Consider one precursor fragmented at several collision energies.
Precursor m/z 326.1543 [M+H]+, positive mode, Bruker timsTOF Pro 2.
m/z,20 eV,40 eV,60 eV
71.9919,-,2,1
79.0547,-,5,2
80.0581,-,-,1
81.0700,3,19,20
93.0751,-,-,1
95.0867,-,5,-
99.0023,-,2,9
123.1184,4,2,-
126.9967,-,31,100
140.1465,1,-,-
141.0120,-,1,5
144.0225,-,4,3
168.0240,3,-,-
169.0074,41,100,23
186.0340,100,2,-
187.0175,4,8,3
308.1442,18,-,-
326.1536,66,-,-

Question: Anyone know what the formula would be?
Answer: C15H23N3O3S
Question: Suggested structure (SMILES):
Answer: CC(=O)Nc1nc(C(=O)NC(CCO)C2CCCCC2)cs1
Question: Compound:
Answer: N-(1-cyclohexyl-3-hydroxypropyl)-2-acetamido-1,3-thiazole-4-carboxamide
